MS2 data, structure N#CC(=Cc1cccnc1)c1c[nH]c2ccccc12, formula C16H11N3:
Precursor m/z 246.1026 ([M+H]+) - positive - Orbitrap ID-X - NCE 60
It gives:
Intense [30-100%]: 192.081 218.084 [C15H10N2+] 219.092 [C15H11N2+] 229.077 [C16H9N2+]
Moderate [5-30%]: 165.070 191.073 205.077 244.088
